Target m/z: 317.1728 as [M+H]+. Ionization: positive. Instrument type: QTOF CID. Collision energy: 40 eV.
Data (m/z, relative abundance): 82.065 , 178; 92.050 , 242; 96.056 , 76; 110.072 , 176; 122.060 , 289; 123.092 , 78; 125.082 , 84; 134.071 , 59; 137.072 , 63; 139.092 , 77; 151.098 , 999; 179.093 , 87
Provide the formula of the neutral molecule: C15H20N6O2. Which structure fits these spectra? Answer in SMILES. c1cc(CNC(=O)C2Cn3c(C)nnc3CN2C)ncc1OC.
